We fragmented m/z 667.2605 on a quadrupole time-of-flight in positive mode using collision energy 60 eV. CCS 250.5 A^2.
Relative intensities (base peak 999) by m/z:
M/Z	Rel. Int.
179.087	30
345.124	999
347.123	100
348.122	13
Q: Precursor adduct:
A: [2M+Na]+
Q: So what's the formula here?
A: C16H22N2O3S
Q: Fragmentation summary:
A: 345.124 C16H22N2NaO3S+
Q: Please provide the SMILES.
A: NC(=O)CC(NC(=O)c1sccc1C1CC1)C1CCOCC1
Q: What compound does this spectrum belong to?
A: 3-[(3-cyclopropylthiophen-2-yl)formamido]-3-(oxan-4-yl)propanamide
